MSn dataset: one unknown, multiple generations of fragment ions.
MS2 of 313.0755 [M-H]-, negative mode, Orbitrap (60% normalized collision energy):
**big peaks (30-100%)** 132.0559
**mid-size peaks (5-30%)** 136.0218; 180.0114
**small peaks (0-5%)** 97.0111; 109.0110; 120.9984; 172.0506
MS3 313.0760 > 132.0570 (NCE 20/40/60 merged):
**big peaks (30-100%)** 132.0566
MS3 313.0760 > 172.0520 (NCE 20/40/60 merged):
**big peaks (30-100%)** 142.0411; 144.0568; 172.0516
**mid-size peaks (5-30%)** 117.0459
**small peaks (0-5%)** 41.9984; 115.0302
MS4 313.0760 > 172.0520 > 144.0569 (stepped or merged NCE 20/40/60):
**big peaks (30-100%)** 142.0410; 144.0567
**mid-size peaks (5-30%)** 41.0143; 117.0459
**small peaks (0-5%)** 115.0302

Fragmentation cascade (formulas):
C15H13N4O2S- -(C8H7NO2S)-> C7H6N3-
C15H13N4O2S- -(C6H7NOS)-> C9H6N3O- -(CO)-> C8H6N3-
- Formula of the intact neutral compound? C15H14N4O2S
- Annotated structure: Cc1ccsc1C(=O)NCC(=O)Nc1nc2ccccc2[nH]1
- Which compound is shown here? N-(1H-1,3-BENZODIAZOL-2-YL)-2-[(3-METHYLTHIOPHEN-2-YL)FORMAMIDO]ACETAMIDE
